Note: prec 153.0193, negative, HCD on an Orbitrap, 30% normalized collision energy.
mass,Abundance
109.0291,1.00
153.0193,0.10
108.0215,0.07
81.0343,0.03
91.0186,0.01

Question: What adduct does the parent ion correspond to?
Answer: [M-H]-
Question: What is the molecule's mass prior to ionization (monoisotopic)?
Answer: 154.0266
Question: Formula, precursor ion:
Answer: C7H5O4-
Question: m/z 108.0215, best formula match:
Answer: C6H4O2-
Question: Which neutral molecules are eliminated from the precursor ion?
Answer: CO2 (carbon dioxide) to 109.0291
Question: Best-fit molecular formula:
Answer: C7H6O4
Question: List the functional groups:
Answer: carboxylic acid, phenol, benzene ring
Question: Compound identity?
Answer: 2,3-Dihydroxybenzoic acid
Question: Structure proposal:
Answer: O=C(O)c1cccc(O)c1O
